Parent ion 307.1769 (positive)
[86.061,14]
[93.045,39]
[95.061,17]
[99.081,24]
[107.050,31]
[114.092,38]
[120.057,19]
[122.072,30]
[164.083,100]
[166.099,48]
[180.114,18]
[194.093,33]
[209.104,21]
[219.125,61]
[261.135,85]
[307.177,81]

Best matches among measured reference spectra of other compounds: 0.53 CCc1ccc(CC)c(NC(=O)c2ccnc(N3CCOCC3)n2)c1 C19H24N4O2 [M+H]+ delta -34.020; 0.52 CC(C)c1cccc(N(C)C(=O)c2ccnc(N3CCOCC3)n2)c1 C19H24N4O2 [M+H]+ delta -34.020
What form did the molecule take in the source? [M+H]+
Formulas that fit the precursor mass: C15H22N4O3 (+1.4 ppm), C13H19FN8 (-6.7 ppm), C15H25ClF2N2 (+7.2 ppm), C13H21F3N4O (+9.4 ppm), C12H26N4O3S (-9.6 ppm); 15 CHNOPSFCl formulas within 10 ppm
Determine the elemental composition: C15H22N4O3
Label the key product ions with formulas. 261.135 C13H17N4O2+, 219.125 C11H15N4O+, 194.093 C9H12N3O2+, 166.099 C8H12N3O+, 164.083 C8H10N3O+, 122.072 C6H8N3+, 114.092 C6H12NO+, 99.081 C6H11O+
Identify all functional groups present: amide, morpholine, pyrimidine
2D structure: CCOC1(C)CC1NC(=O)c1ccnc(N2CCOCC2)n1
Which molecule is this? rac-N-[(1R,2S)-2-ethoxy-2-methylcyclopropyl]-2-(morpholin-4-yl)pyrimidine-4-carboxamide
Instrument: Bruker timsTOF Pro 2
Energy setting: 20/40/60 eV combined
CCS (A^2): 176.8
